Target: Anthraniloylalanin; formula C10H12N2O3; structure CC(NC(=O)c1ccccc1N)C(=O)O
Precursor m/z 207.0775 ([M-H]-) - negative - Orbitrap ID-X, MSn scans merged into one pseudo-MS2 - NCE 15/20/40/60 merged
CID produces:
41.9983; 715
92.0503; 134
117.0456; 160
136.0403; 65
145.0406; 763
189.0664; 999
207.0767; 109
